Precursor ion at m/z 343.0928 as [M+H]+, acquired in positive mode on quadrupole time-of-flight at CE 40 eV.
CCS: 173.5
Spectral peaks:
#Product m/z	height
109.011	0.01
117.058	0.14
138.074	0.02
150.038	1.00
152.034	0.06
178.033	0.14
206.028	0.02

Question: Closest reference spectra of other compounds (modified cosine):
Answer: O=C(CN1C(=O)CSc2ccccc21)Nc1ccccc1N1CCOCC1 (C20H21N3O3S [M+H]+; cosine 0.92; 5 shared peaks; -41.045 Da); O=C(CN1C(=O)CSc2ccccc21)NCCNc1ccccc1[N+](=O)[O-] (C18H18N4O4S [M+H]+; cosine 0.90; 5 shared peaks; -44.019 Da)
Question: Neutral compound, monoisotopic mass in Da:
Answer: 342.0850
Question: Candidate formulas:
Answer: C9H15F5N2O6 (+1.5 ppm), C15H16F2N2O3S (+1.6 ppm), C13H13F3N6S (-5.6 ppm), C15H11FN6O3 (-6.3 ppm), C20H16ClFO2 (+9.5 ppm); 106 CHNOPSFCl formulas within 10 ppm
Question: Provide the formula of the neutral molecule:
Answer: C15H16F2N2O3S
Question: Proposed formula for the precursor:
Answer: C15H17F2N2O3S+
Question: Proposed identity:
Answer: 4-{2-[3-(2,2-difluoroethoxy)azetidin-1-yl]-2-oxoethyl}-3,4-dihydro-2H-1,4-benzothiazin-3-one
Question: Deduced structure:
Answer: C(OC1CN(C(=O)CN2C(=O)CSc3ccccc32)C1)C(F)F
